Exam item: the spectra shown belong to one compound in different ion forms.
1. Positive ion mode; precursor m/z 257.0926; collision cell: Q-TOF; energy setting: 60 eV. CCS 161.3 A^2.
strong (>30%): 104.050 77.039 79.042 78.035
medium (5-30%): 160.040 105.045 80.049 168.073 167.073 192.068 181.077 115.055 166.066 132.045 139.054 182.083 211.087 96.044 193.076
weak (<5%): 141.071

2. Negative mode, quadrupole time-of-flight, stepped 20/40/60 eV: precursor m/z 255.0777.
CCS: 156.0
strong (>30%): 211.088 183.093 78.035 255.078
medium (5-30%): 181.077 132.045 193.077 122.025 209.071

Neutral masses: 256.0853 from 257.0926 as [M+H]+; 256.0850 from 255.0777 as [M-H]-.
Formula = C14H12N2O3
Fragments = from the [M+H]+ precursor, 160.040 C9H6NO2+; 104.050 C7H6N+; 79.042 C5H5N+; 78.035 C5H4N+; 77.039 C6H5+
Smiles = c1cc(C(=O)Nc2c(C)cccc2C(=O)O)ccn1
